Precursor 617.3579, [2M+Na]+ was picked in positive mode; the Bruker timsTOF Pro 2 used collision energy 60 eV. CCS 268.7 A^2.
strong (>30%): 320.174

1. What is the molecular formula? C18H23N3O
2. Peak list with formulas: 320.174 C18H23N3NaO+
